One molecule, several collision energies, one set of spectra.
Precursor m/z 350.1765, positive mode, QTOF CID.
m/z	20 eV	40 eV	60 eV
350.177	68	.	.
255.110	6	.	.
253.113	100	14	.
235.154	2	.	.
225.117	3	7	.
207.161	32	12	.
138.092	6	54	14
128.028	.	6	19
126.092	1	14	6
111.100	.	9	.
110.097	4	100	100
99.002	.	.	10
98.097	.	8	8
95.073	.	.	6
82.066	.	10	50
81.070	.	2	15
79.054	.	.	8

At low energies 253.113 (C11H17N4OS+) dominates the spectrum; 110.097 (C7H12N+) does so at high energies.
1. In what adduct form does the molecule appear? [M+H]+
2. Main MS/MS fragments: 253.113 C11H17N4OS+, 207.161 C11H19N4+, 138.092 C8H12NO+, 128.028 C4H6N3S+, 126.092 C7H12NO+, 110.097 C7H12N+, 99.002 C3H3N2S+, 82.066 C5H8N+
3. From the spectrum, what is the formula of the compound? C15H23N7OS
4. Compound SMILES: O=C(CN1CCCCC1Cn1nc(C)nc1C)Nc1nnc(C)s1
5. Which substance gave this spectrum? 2-{2-[(3,5-dimethyl-1H-1,2,4-triazol-1-yl)methyl]piperidin-1-yl}-N-(5-methyl-1,3,4-thiadiazol-2-yl)acetamide
